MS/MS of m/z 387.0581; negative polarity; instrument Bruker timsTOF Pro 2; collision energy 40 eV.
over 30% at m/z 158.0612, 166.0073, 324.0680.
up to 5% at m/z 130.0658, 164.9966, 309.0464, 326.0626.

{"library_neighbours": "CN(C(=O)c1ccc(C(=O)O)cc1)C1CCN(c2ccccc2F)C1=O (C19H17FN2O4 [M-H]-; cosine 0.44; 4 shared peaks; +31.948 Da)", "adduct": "[M-H]-", "neutral_mass": "388.0648", "formula": "C19H17ClN2O3S", "groups": "amide, benzene ring, pyridine, furan, aryl chloride", "smiles": "Cc1nc(-c2ccco2)ccc1C(=O)Nc1ccc(Cl)c(CS(C)=O)c1"}
